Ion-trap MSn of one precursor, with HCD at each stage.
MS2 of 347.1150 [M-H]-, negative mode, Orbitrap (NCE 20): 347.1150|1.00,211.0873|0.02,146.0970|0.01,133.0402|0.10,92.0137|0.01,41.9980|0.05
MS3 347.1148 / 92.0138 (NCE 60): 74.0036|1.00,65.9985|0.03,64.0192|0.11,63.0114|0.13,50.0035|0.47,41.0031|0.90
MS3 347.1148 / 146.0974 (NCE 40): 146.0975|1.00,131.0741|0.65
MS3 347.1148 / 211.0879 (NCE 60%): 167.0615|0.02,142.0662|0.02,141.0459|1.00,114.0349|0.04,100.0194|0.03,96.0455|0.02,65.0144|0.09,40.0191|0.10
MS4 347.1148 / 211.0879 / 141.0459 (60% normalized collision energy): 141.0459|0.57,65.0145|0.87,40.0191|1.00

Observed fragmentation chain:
C19H15N4O3-, minus C9H3N3O3 gives C10H12N-
- Which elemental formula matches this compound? C19H16N4O3
- Structure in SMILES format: Cc1nc(-c2cccc(NC(=O)c3cc(-c4ccco4)[nH]n3)c2)oc1C
